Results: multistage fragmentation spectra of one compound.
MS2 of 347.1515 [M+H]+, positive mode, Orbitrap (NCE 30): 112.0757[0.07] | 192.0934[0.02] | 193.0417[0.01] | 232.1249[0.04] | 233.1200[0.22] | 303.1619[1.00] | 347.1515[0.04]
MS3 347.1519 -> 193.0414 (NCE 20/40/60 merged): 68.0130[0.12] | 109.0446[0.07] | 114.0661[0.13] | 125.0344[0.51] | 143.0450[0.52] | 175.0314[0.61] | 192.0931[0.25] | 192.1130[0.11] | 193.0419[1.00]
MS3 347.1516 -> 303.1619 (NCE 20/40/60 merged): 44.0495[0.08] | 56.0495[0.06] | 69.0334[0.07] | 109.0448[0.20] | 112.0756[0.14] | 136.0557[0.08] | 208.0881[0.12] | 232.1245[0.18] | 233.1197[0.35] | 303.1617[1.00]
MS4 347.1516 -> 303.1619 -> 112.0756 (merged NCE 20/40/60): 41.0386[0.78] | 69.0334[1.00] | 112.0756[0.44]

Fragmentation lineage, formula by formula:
C17H20FN4O3+ -(CO2)-> C16H20FN4O+ -(C10H10FN3)-> C6H10NO+
{"formula": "C17H19FN4O3", "smiles": "CC(C)(C(=O)O)C(=O)N1CCn2c(Cc3ccccc3F)nnc2C1"}
